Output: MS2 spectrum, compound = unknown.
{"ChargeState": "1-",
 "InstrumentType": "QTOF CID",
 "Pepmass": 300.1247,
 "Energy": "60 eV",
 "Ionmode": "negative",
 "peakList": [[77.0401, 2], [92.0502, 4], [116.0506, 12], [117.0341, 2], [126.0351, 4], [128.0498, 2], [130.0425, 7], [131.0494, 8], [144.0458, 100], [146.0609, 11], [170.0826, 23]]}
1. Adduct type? [M-H]-
2. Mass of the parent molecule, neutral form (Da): 301.1314
3. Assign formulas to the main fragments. 170.0826 C8H12NO3-, 144.0458 C9H6NO-, 116.0506 C8H6N-
4. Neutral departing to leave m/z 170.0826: C9H6O
5. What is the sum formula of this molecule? C17H19NO4
6. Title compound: (3aS,7aS)-2-{bicyclo[4.2.0]octa-1,3,5-triene-7-carbonyl}-octahydropyrano[3,4-c]pyrrole-7a-carboxylic acid
7. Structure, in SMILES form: OC(=O)C12CCOCC1CN(C(=O)C1Cc3ccccc31)C2
